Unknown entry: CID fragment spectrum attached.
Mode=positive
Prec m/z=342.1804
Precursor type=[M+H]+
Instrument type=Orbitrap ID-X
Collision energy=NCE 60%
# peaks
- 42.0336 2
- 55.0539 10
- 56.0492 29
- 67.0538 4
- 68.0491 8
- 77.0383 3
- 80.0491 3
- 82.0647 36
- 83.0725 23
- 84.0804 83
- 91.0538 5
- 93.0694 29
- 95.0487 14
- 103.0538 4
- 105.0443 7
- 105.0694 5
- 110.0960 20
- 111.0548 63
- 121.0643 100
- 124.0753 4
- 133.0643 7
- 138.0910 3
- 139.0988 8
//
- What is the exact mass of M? 341.1739
- Key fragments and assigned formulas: 121.0643 C8H9O+, 111.0548 C5H7N2O+, 84.0804 C5H10N+
- What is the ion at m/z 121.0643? C8H9O+
- What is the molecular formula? C19H23N3O3
- Can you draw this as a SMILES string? Cc1cnc(OC2CCN(C(=O)C(C)Oc3ccccc3)CC2)nc1
